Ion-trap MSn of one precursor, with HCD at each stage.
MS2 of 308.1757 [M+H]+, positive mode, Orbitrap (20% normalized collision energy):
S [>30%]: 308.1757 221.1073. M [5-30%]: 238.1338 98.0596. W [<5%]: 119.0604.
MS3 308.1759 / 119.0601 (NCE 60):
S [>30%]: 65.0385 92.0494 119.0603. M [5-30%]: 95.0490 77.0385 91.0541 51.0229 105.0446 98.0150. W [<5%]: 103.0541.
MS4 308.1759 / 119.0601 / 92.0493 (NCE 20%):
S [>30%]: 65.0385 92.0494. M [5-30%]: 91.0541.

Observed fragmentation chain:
C19H22N3O+, minus C12H15NO gives C7H7N2+, minus CHN gives C6H6N+
Q: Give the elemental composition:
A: C19H21N3O
Q: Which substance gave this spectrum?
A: N-[1-(1H-benzimidazol-2-yl)-2-phenylethyl]-2-methylpropanamide
Q: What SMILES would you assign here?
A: CC(C)C(=O)NC(Cc1ccccc1)c1nc2ccccc2[nH]1
